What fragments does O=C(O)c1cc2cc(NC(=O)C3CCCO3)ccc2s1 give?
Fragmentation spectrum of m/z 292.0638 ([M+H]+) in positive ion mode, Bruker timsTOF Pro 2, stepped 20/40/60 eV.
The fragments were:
# MODERATE (5-30%)
109.0136, 133.0138, 141.0689, 161.0067 [C9H5OS+], 204.0084, 274.0526 [C14H12NO3S+]
# INTENSE (30-100%)
71.0497 [C4H7O+], 121.0111, 192.0116 [C9H6NO2S+], 194.0271 [C9H8NO2S+], 292.0647 [C14H14NO4S+]
